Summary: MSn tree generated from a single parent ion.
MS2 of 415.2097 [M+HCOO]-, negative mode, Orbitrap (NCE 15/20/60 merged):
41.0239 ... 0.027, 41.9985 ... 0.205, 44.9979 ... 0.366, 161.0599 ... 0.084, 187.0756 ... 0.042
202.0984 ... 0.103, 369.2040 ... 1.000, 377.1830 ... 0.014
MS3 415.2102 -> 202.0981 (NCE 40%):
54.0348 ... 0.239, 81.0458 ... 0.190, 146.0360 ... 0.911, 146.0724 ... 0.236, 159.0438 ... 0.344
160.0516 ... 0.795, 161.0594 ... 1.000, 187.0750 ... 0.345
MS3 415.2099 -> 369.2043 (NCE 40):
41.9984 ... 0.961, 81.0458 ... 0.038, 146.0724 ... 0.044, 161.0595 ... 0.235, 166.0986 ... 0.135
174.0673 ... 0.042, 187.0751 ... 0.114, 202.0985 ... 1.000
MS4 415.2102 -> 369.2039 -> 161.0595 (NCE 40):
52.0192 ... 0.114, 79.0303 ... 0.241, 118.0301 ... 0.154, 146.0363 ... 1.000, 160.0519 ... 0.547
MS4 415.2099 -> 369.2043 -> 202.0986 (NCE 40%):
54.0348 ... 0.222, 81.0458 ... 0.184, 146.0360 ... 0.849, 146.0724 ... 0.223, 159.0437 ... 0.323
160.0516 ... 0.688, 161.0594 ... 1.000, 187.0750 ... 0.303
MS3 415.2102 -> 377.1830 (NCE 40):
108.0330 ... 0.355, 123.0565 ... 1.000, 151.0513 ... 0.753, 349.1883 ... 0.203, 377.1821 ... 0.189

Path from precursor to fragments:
C20H27N6O4- -(C9H15N3O3)-> C11H12N3O-
C20H27N6O4- -(CH2O2)-> C19H25N6O2- -(C11H18N3O)-> C8H7N3O-
C20H27N6O4- -(CH2O2)-> C19H25N6O2- -(C8H13N3O)-> C11H12N3O-
Q: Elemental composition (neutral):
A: C19H26N6O2
Q: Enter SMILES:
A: Cc1nn(C)c(C)c1CC(=O)NC1CC(=O)N(C2CC2)C1c1ccnn1C
